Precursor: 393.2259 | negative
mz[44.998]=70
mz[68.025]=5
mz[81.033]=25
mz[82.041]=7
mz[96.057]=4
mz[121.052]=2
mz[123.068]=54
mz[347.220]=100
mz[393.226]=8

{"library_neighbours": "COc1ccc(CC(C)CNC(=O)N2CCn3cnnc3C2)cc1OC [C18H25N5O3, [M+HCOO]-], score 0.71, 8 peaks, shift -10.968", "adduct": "[M+HCOO]-", "candidate_formulas": "C17H28N6O2 (+0.9 ppm), C16H33ClN4O2 (-4.3 ppm), C12H28F4N6O (+4.7 ppm), C16H32N2O6 (+4.8 ppm); 11 CHNOPSFCl formulas within 5 ppm", "formula": "C17H28N6O2", "fragments": "347.220 C17H27N6O2-; 123.068 C5H7N4-; 81.033 C3H3N3-", "neutral_losses": "CH2O2 (formic acid from the adduct) to 347.220", "groups": "tertiary amine, urea, morpholine", "smiles": "O=C(NCC1(N2CCOCC2)CCCCC1)N1CCn2cnnc2C1", "instrument": "Orbitrap ID-X", "collision_energy": "merged NCE 15/20/60"}
